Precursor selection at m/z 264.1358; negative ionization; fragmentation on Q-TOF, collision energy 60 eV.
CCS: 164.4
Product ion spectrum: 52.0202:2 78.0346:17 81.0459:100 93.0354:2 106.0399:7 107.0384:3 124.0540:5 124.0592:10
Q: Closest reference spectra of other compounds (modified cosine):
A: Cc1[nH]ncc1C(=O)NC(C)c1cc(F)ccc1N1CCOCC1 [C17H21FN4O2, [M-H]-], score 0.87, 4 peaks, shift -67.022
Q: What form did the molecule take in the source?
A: [M-H]-
Q: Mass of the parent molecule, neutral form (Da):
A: 265.1426
Q: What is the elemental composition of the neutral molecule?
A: C13H19N3O3
Q: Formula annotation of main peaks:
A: 106.0399 C5H4N3-; 81.0459 C4H5N2-
Q: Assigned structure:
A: Cc1cc(C(=O)NC2(CC(=O)O)CCCCC2)n[nH]1
